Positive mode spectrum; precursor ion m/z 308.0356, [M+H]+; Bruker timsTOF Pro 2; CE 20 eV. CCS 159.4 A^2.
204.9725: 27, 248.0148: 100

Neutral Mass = 307.0281
Formula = C11H14ClNO5S
Fragments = 248.0148 C9H11ClNO3S+, 204.9725 C7H6ClO3S+
Smiles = COc1ccc(Cl)cc1S(=O)(=O)N(C)CCC(=O)O
